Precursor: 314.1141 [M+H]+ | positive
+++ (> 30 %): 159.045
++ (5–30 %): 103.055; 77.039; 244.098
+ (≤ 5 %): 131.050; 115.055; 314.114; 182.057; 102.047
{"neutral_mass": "313.1063", "formula": "C16H15N3O4", "precursor_ion": "C16H16N3O4+", "diagnostic_ions": "77.039 = phenyl", "rdbe": "11", "smiles": "n1ocnc1C1COCCN1C(=O)c1oc2ccccc2c1C", "name": "4-(3-methyl-1-benzofuran-2-carbonyl)-3-(1,2,4-oxadiazol-3-yl)morpholine", "instrument": "Bruker timsTOF Pro 2", "collision_energy": "20/40/60 eV combined", "ccs": "167.4"}
